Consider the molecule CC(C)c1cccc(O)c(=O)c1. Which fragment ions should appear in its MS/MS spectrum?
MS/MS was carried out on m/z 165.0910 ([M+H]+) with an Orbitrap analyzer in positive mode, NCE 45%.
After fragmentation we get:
MZ	int %
55.018	15
55.054	54
67.054	10
91.054	96
95.049	25
103.054	14
104.062	69
107.049	13
117.070	12
119.085	25
122.036	23
123.044	92
131.049	29
132.057	38
133.065	60
149.060	53
150.067	100
165.091	60
